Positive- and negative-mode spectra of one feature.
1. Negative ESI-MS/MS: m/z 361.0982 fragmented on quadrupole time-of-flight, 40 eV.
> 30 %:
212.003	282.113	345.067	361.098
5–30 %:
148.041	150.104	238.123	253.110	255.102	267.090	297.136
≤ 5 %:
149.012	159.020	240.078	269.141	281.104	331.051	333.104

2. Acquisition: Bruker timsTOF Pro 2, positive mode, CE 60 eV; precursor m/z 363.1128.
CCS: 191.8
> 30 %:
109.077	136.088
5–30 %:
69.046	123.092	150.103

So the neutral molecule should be 362.1055 from 361.0982 as [M-H]-; 362.1055 from 363.1128 as [M+H]+.
formula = C16H18N4O4S
fragments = from the [M+H]+ precursor, 150.103 C8H12N3+; 136.088 C7H10N3+; 123.092 C7H11N2+
smiles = Cn1c(=O)oc2cc(S(=O)(=O)Nc3cnc(C(C)(C)C)nc3)ccc21
